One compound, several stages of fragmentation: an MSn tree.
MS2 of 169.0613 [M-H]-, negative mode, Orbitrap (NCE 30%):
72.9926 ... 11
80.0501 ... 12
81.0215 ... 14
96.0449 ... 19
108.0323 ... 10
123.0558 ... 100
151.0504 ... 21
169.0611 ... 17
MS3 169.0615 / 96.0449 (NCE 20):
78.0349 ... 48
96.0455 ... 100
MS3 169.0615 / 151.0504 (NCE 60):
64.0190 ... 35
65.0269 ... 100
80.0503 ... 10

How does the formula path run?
C7H9N2O3-, minus C2H3NO2 gives C5H6NO-
C7H9N2O3-, minus H2O gives C7H7N2O2-
Identify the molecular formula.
C7H10N2O3
Can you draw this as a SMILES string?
Cn1cc(CC(O)C(=O)O)cn1
